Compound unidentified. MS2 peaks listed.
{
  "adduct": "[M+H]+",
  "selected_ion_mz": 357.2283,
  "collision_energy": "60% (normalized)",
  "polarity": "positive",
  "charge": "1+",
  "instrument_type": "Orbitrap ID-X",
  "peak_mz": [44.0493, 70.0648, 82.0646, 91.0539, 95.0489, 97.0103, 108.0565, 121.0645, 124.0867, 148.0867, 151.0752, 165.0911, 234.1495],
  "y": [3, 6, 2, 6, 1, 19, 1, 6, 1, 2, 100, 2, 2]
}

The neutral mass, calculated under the [M+H]+ assumption, is 357.2283 - 1.0073 = 356.2210 Da.
Candidate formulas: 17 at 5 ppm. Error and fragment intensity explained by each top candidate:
C20H28N4O2 -0.6 ppm, 88%
C15H29ClN8 +1.8 ppm, 80%
C19H32O6 +3.2 ppm, 76%
C17H29FN4O3 -3.8 ppm, 88%
Rather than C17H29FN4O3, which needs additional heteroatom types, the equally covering C20H28N4O2 is selected (-0.6 ppm, RDBE 9).
MS2 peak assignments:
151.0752 C9H11O2+, loss of C11H18N4
121.0645 C8H9O+, loss of C12H20N4O
91.0539 C7H7+, loss of C13H22N4O2; benzyl/tropylium
70.0648 C4H8N+, loss of C16H21N3O2
44.0493 C2H6N+, loss of C18H23N3O2
Bond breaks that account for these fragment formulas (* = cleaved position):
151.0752 *Cc1cc(OC)cc(OC)c1
Solution: N-{1-[(3,5-dimethoxyphenyl)methyl]piperidin-3-yl}-N,5-dimethylpyrimidin-2-amine (C20H28N4O2), SMILES COc1cc(CN2CCCC(N(C)c3ncc(C)cn3)C2)cc(OC)c1.
Stereochemistry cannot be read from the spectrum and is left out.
